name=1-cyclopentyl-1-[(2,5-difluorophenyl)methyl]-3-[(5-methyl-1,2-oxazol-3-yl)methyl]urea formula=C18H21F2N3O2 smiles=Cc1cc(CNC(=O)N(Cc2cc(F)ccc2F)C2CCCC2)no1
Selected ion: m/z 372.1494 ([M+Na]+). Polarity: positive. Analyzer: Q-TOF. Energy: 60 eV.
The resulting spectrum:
**dominant (above 30% of base peak)** 127.0343 [C7H5F2+]
**intermediate (5-30%)** 166.0283 238.0481 133.0451 127.0389 [C7H6NNa+] 167.0717 105.0684 181.0452 107.0332 [C4H6NNaO+] 157.0228 159.0258 264.0760 136.0944 83.0319
**minor (below 5%)** 219.0710 [C10H10F2N2Na+] 101.0170
Collision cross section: 186.2
